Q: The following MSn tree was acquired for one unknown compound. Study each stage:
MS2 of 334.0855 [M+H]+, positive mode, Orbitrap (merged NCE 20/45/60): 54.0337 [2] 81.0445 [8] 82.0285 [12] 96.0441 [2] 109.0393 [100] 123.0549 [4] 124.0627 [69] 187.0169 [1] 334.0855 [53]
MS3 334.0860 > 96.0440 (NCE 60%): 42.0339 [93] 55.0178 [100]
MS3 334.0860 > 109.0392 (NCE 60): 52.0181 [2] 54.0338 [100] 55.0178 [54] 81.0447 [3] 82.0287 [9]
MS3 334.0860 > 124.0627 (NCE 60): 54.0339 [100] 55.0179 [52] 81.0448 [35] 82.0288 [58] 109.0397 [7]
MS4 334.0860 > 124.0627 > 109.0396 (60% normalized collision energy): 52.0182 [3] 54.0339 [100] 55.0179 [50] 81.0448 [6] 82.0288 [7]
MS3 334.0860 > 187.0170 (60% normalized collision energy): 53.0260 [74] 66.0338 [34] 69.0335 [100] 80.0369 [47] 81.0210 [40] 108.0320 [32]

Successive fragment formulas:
C15H16N3O4S+ -(C10H10N2O3S)-> C5H6NO+
C15H16N3O4S+ -(C10H11NO3S)-> C5H5N2O+
C15H16N3O4S+ -(C9H8NO3S)-> C6H8N2O+ -(CH3)-> C5H5N2O+
C15H16N3O4S+ -(C9H9NO)-> C6H7N2O3S+
formula	C15H15N3O4S
smiles	c1(OC)ccc(NS(=O)(=O)c2ccc3c(c2)CC(=O)N3C)cn1
